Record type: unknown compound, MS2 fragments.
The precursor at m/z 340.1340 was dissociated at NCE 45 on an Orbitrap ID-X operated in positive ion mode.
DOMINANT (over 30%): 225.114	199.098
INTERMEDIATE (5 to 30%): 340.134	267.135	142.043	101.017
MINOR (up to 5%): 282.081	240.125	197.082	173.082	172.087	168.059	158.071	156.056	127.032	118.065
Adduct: [M+H]+
Formula: C16H17N7S
Smiles: Cc1nsc(N2CCN(c3ccc(-c4cccnc4)nn3)CC2)n1
